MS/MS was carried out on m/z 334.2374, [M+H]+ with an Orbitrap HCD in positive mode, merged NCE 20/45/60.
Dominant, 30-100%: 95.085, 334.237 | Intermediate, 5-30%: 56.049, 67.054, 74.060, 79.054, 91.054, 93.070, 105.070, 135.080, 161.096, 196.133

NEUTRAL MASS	333.2304
CANDIDATE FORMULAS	C20H31NO3 (-0.8 ppm), C14H32N5O2P (+2.3 ppm), C13H28FN7O2 (+3.8 ppm); 7 CHNOPSFCl formulas within 5 ppm
FORMULA	C20H31NO3
PRECURSOR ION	C20H32NO3+
FRAGMENTS	95.085 C7H11+, 74.060 C3H8NO+, 67.054 C5H7+
RDBE	6
GROUPS	alcohol, secondary amine, benzene ring
SMILES	O(CC(O)CNC1CCCC12CCOCC2)c1c(C)cccc1C
